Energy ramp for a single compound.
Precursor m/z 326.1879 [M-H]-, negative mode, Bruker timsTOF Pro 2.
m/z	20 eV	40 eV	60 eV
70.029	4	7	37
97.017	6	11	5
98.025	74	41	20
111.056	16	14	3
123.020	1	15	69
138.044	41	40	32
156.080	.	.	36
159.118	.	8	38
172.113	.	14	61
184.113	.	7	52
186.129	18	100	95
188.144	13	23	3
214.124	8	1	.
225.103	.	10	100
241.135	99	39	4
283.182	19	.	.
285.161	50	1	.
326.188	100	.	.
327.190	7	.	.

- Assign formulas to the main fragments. 285.161 C17H21N2O2-, 188.144 C13H18N-, 186.129 C13H16N-, 184.113 C13H14N-, 172.113 C12H14N-, 159.118 C12H15-, 156.080 C6H10N3O2-, 138.044 C6H6N2O2-
- Predicted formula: C19H25N3O2
- Putative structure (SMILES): CC(C)(C)c1ccc2c(c1)CN(C(=O)Nc1c(C)noc1C)CC2
- What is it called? 7-tert-butyl-N-(3,5-dimethyl-1,2-oxazol-4-yl)-1,2,3,4-tetrahydroisoquinoline-2-carboxamide
